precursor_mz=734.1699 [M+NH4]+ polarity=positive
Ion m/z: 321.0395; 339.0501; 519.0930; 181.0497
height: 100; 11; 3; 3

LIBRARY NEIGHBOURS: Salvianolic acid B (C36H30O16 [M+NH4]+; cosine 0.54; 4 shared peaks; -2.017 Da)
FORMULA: C36H28O16
CLASS: Phenylpropanoids and polyketides > 2-arylbenzofuran flavonoids
NP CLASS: Shikimates and Phenylpropanoids > Lignans > Neolignans
SMILES: C(=O)(O)C(Cc1ccc(O)c(O)c1)OC(=O)c1c(-c2ccc(O)c(O)c2)oc2c(O)cc(C=CC(=O)OC(Cc3ccc(O)c(O)c3)C(=O)O)cc12
NAME: Schizotenuin A
INSTRUMENT: Orbitrap ID-X
COLLISION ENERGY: 20% (normalized)
